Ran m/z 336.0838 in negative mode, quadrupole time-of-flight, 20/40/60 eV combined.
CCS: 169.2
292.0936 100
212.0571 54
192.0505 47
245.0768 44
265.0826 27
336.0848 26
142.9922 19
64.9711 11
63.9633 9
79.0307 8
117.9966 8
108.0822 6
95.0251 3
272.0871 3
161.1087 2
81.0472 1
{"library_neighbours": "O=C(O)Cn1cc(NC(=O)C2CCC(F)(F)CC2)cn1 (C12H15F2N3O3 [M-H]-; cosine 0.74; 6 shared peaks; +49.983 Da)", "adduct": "[M-H]-", "formula": "C12H17F2N3O4S", "precursor_ion": "C12H16F2N3O4S-", "fragments": "292.0936 C11H16F2N3O2S-; 245.0768 C10H14FN2O2S-; 212.0571 C7H12F2NO2S-; 192.0505 C7H11FNO2S-; 142.9922 C4H3N2O2S-; 79.0307 C4H3N2-; 64.9711 HO2S-; 63.9633 O2S-", "neutral_losses": "CO2 (carbon dioxide) to 292.0936", "name": "2-{4-[(4,4-difluoro-3,5-dimethylpiperidin-1-yl)sulfonyl]-1H-pyrazol-1-yl}acetic acid", "smiles": "C(=O)(O)Cn1cc(S(=O)(=O)N2CC(C)C(F)(F)C(C)C2)cn1"}
